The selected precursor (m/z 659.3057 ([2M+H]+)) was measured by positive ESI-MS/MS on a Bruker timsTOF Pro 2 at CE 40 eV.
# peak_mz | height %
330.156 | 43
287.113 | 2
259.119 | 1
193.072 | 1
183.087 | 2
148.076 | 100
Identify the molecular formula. C16H19N5O3. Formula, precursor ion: C32H39N10O6+. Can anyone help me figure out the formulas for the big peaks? 330.156 C16H20N5O3+; 148.076 C9H10NO+. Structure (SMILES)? O=C(Nc1cnn(CC(=O)NC)c1)C1NCCOc2ccccc21.
